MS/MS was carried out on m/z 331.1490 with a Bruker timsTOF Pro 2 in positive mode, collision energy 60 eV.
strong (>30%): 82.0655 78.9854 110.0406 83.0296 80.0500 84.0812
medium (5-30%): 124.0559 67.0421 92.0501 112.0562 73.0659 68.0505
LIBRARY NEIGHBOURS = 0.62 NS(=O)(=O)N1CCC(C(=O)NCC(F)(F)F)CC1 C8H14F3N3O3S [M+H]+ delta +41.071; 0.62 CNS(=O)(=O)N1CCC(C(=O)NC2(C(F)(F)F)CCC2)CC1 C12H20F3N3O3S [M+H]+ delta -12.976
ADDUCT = [M+H]+
FORMULA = C15H23FN2O3S
RDBE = 5
SMILES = COC(C)CS(=O)(=O)N1CCC(Nc2ccccc2F)CC1
